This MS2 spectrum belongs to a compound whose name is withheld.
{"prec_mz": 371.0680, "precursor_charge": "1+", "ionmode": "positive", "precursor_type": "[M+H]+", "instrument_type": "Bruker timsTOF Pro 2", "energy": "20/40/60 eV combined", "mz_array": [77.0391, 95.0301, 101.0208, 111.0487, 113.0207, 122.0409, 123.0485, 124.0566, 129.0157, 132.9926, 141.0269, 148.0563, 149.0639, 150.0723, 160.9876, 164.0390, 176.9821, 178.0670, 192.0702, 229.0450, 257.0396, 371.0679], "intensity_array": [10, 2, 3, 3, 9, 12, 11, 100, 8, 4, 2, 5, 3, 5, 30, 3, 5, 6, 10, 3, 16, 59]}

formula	C16H13F3N2O3S
smiles	O=C1C(NS(=O)(=O)c2c(F)cccc2F)CCN1c1ccccc1F
